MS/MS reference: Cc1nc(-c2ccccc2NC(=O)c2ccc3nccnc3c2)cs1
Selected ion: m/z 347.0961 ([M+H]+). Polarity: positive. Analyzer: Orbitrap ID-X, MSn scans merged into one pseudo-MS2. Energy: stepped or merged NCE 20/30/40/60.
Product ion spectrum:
strong, >30%: 102.0337, 129.0446, 157.0395, 157.0507, 347.0947. medium, 5-30%: 51.0229, 75.0228, 76.0180, 78.0337, 92.0493, 120.0442, 130.0398, 147.0551, 158.0058, 329.0853. weak, <5%: 52.0181, 91.0539.
